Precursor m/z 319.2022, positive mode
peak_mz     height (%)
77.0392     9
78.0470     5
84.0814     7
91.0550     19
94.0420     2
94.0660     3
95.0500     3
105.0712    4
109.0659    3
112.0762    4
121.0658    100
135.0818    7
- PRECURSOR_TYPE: [M+H]+
- Which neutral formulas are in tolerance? C18H26N2O3 (+1.8 ppm), C8H24F2N8O3 (+3.1 ppm), C15H30N2O3S (-8.8 ppm); 17 CHNOPSFCl formulas within 10 ppm
- Provide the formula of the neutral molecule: C18H26N2O3
- Main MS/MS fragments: 135.0818 C9H11O+, 121.0658 C8H9O+, 91.0550 C7H7+, 84.0814 C5H10N+, 77.0392 C6H5+
- Moieties: amide; lactam; methoxy; benzene ring
- Structure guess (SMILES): O=C(NCC(C)(C)c1ccc(OC)cc1)C1CCCCC(=O)N1
- MS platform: Bruker timsTOF Pro 2
- CE: 60 eV
- Collision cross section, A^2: 170.1
